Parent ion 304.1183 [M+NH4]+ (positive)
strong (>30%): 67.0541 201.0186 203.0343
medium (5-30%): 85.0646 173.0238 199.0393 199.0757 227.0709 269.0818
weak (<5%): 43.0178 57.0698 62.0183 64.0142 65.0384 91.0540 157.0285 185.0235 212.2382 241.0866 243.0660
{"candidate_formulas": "C9H14N6O3S (-1.2 ppm), C16H14O5 (+1.2 ppm), C9H11F5N4O (-2.9 ppm), C17H10N4O (-3.4 ppm), C11H15ClN4O3 (+4.2 ppm); 20 CHNOPSFCl formulas within 5 ppm", "formula": "C16H14O5", "precursor_ion": "C16H18NO5+", "fragments": "203.0343 C11H7O4+; 201.0186 C11H5O4+; 67.0541 C5H7+", "name": "Heraclenin", "smiles": "c1coc2c(OCC3OC3(C)C)c3oc(=O)ccc3cc12", "main_family": "Apiaceae", "instrument": "Orbitrap ID-X", "collision_energy": "NCE 30%"}
